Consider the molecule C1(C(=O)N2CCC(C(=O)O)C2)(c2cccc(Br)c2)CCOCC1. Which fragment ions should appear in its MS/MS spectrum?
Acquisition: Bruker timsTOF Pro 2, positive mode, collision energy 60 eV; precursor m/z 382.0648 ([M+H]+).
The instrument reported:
102.0473 0.09; 104.0625 0.23; 115.0545 0.33; 116.0622 0.28; 128.0624 0.05; 129.0700 0.42 "C10H9+";
130.0776 1.00 "C10H10+"; 131.0490 0.05; 141.0701 0.13 "C11H9+"; 142.0778 0.23 "C11H10+"; 168.9659 0.50 "C7H6Br+"; 180.9655 0.38 "C8H6Br+";
182.9803 0.10 "C8H8Br+"
